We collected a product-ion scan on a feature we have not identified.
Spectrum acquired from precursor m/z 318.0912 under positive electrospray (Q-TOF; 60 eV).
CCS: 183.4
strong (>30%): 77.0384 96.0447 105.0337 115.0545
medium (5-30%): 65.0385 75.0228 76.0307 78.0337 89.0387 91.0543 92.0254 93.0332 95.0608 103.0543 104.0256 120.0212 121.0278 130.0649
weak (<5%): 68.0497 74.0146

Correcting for [M+H]+, the parent compound comes out at 318.0912 - 1.0073 = 317.0839 Da.
10 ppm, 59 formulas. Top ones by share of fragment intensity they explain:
C13H9F2N7O +0.8 ppm, 100%
C15H13ClFN5 -1.3 ppm, 100%
C15H15N3O3S +1.6 ppm, 100%
C10H10F3N7O2 -2.8 ppm, 100%
C11H15N3O8 -6.3 ppm, 100%
The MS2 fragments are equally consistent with C15H15N3O3S and with C11H15N3O8; C15H15N3O3S is the formula (+1.6 ppm, RDBE 10).
Diagnostic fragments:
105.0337 C7H5O+, loss of C8H11N3O2S; benzoyl
89.0387 C7H5+, loss of C8H11N3O3S
77.0384 C6H5+, loss of C9H11N3O3S; phenyl
76.0307 C6H4+, loss of C9H12N3O3S
75.0228 C6H3+, loss of C9H13N3O3S
Output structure C=CCNS(=O)(=O)c1cccc(C(=O)Nc2ccncc2)c1, formula C15H15N3O3S.
